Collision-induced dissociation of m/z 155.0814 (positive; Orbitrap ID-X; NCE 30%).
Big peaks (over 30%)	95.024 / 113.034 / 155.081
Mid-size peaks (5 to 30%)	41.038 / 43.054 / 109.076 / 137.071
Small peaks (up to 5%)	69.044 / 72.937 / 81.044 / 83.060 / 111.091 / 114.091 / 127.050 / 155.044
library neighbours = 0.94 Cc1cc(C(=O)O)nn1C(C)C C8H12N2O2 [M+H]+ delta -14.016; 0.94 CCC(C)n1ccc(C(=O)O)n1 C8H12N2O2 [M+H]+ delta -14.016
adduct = [M+H]+
formula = C7H10N2O2
neutral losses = H2O (water) to 137.071, C3H6 (propene) to 113.034, CH2O2 (formic acid (or H2O + CO)) to 109.076
smiles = CC(C)n1ccc(C(=O)O)n1
